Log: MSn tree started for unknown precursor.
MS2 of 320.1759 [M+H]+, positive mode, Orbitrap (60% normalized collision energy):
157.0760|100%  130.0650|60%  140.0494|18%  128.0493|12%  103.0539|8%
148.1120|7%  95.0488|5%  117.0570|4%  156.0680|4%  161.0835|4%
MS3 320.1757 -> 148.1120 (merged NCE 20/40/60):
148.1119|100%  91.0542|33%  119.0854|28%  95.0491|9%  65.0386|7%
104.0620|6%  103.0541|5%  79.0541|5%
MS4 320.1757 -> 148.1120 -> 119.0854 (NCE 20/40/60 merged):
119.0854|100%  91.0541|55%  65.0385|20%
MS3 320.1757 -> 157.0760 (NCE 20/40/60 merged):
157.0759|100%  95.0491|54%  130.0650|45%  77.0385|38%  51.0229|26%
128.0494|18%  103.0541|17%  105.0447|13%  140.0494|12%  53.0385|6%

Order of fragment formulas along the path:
C20H22N3O+ -(C10H8N2O)-> C10H14N+ -(CH3N)-> C9H11+
C20H22N3O+ -(C10H13NO)-> C10H9N2+
1. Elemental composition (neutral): C20H21N3O
2. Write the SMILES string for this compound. c1(C)cc(C)c(NC(=O)Cn2ccc(-c3ccccc3)n2)c(C)c1
